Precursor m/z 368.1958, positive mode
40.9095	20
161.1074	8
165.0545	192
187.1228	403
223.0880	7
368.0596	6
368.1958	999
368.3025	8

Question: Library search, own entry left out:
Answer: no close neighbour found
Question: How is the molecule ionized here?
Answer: [M+H]+
Question: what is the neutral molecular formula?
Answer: C21H25N3O3
Question: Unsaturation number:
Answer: 11
Question: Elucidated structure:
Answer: CCCn1c(C(C)NC(=O)c2ccc(OC)c(OC)c2)nc2ccccc21
Question: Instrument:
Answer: Orbitrap ID-X
Question: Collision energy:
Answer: 20% (normalized)
